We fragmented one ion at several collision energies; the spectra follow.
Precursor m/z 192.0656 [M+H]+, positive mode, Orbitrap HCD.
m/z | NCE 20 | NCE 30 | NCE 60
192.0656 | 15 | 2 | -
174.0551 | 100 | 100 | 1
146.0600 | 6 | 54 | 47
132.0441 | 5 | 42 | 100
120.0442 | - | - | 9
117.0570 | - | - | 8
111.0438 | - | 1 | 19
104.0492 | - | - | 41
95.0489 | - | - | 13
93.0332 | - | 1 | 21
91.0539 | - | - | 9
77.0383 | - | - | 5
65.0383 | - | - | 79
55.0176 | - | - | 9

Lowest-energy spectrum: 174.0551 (C10H8NO2+) on top. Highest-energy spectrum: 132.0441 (C8H6NO+) on top.
1. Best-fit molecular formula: C10H9NO3
2. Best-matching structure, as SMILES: O=C(O)CCc1nc2ccccc2o1
3. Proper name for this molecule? 3-(1,3-benzoxazol-2-yl)propanoic acid
